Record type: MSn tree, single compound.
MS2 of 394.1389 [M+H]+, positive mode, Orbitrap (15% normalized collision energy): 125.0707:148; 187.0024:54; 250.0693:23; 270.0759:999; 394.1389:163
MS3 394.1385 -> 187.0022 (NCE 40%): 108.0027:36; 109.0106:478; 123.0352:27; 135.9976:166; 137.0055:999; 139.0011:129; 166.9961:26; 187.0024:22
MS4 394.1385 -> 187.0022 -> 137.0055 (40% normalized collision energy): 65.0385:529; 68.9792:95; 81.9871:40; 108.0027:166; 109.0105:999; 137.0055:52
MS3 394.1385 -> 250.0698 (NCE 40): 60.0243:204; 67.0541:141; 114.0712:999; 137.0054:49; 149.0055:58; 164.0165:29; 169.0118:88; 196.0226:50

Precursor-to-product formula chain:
C19H22F2N3O2S+ -(C11H17N3O)-> C8H5F2OS+ -(CF2)-> C7H5OS+
C19H22F2N3O2S+ -(C6H9FN2O)-> C13H13FNOS+
FORMULA: C19H21F2N3O2S
SMILES: C1CCN(C(=O)c2ccccc2SC(F)F)CC1Oc1cc(C)nc(C)n1
